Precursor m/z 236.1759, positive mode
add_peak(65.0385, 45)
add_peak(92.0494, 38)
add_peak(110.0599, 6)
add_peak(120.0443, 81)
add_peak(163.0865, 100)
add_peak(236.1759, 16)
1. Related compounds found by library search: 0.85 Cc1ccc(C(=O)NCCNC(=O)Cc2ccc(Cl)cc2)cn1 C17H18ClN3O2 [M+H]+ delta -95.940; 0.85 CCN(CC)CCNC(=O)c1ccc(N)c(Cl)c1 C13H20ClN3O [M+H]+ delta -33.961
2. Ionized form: [M+H]+
3. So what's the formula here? C13H21N3O
4. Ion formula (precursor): C13H22N3O+
5. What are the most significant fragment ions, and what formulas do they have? 163.0865 C9H11N2O+, 120.0443 C7H6NO+, 110.0599 C6H8NO+, 92.0494 C6H6N+, 65.0385 C5H5+
6. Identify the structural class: Benzene and substituted derivatives / Benzoic acids and derivatives
7. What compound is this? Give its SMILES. CCN(CC)CCNC(=O)c1ccc(N)cc1
8. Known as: Procainamide
9. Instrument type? Orbitrap ID-X, MSn scans merged into one pseudo-MS2
10. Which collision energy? merged NCE 20/30/40/60
